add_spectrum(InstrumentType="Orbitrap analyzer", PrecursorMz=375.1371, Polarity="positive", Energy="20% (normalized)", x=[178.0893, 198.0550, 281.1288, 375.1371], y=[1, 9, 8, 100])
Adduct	[M+H]+
Neutral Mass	374.1300
Formula	C19H22N2O4S
Smiles	CCS(=O)(=O)C1CCN(C(=O)c2cnccc2Oc2ccccc2)CC1
